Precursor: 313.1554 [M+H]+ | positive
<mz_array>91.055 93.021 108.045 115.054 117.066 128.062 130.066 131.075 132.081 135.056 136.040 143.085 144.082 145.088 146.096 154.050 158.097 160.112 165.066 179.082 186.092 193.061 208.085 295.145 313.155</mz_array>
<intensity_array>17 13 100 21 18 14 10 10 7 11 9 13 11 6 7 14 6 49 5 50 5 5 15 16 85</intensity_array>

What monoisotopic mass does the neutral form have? 312.1474
Possible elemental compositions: C18H20N2O3 (+2.3 ppm), C18H20F4 (-6.4 ppm), C15H24N2O3S (-8.5 ppm), C11H25FN4OS2 (+8.8 ppm); 36 CHNOPSFCl formulas within 10 ppm
Which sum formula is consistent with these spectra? C18H20N2O3
What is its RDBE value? 10
Which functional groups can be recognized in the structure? amide; methoxy; benzene ring; pyridine; morpholine
Canonical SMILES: COc1ccnc(C(=O)N2CCOC(C)(c3ccccc3)C2)c1
Instrument: Bruker timsTOF Pro 2
Energy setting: 20/40/60 eV combined
Collision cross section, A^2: 170.8
